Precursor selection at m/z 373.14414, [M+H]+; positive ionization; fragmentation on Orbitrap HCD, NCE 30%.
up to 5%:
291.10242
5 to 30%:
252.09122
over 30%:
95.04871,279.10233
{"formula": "C17H20N6O2S", "smiles": "Cc1ccc(CNC(=O)c2nc(N3CCSCC3)c3cnn(C)c3n2)o1", "name": "1-METHYL-N-[(5-METHYLFURAN-2-YL)METHYL]-4-(THIOMORPHOLIN-4-YL)-1H-PYRAZOLO[3,4-D]PYRIMIDINE-6-CARBOXAMIDE"}
